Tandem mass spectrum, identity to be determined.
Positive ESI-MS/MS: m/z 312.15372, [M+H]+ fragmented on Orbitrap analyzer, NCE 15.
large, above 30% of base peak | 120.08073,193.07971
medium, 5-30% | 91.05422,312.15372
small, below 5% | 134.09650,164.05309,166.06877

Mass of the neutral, [M+H]+ basis: 312.15372 - 1.0073 = 311.1464 Da
Within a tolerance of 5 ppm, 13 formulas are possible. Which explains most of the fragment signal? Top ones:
C15H22FN3OS -1.0 ppm, 100%
C18H21N3S +2.7 ppm, 100%
C10H17N9O3 +3.2 ppm, 100%
C17H23ClFNO +3.9 ppm, 98%
C8H19F2N9S +3.9 ppm, 100%
Although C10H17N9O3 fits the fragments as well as C18H21N3S does, the formula is C18H21N3S (+2.7 ppm, RDBE 10).
Formulas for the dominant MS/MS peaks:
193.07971 C10H13N2S+, loss of C8H9N
134.09650 C9H12N+, loss of C9H10N2S
120.08073 C8H10N+, loss of C10H12N2S
91.05422 C7H7+, loss of C11H15N3S; benzyl/tropylium
Result: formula C18H21N3S, SMILES CCc1ccccc1N1CN(Cc2ccccc2)CNC1=S
